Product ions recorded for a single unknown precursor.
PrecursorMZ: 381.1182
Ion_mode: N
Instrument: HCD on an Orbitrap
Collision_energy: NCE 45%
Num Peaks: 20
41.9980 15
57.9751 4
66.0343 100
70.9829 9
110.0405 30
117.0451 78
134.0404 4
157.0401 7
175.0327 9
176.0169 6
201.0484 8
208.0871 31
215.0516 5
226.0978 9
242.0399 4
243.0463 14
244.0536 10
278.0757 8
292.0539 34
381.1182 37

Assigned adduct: [M-H]-. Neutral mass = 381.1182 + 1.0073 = 382.1255 Da.
Taking C20H19FN4OS from the 70 candidates at 5 ppm (-2.3 ppm error, RDBE 13).
Subformula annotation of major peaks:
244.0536 C12H10N3OS-, loss of C8H8FN
243.0463 C12H9N3OS-, loss of C8H9FN
110.0405 C6H5FN-, loss of C14H13N3OS
66.0343 C4H4N-, loss of C16H14FN3OS
41.9980 CNO-, loss of C19H18FN3S; cyanate
Possible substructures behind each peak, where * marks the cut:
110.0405 *N(*)c1ccccc1F
Annotation: c1cccc(Nc2nc(C(=O)N3CCN(c4ccccc4F)CC3)cs2)c1, C20H19FN4OS
